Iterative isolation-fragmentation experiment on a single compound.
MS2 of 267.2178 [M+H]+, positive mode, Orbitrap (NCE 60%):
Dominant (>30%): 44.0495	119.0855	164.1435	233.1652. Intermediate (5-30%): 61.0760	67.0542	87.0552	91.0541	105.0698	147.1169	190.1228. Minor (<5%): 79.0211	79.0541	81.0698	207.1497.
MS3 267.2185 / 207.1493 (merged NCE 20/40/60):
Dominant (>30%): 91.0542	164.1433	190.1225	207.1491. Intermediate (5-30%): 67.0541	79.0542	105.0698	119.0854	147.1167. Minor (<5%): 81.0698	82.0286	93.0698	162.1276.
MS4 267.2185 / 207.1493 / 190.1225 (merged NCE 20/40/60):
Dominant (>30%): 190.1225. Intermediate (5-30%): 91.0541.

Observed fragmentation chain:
C14H27N4O+, minus C2H8N2 gives C12H19N2O+, minus H3N gives C12H16NO+
1. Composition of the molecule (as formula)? C14H26N4O
2. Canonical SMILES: NCCNC(=O)NCC1(N)C2CC3CC(C2)CC1C3
